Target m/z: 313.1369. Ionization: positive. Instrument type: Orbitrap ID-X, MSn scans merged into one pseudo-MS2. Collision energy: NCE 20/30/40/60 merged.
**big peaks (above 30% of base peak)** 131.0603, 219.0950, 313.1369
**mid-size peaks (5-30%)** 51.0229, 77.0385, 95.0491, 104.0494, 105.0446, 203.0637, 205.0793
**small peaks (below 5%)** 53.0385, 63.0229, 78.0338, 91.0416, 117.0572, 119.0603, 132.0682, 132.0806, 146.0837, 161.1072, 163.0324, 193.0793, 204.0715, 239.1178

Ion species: [M+H]+. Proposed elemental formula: C18H20N2OS. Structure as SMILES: Cc1cccc(OCCCSCc2nc3ccccc3[nH]2)c1.
